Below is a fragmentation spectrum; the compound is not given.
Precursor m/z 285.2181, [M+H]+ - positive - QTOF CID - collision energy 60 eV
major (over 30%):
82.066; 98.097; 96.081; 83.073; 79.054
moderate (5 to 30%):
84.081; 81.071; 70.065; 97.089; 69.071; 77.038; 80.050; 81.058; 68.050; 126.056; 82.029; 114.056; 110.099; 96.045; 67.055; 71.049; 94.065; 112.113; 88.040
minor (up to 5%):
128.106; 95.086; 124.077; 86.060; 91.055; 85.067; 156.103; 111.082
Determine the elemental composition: C15H28N2O3
Predicted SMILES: COC1CN(C(=O)NCC2CCC(C)(C)O2)CCC1C
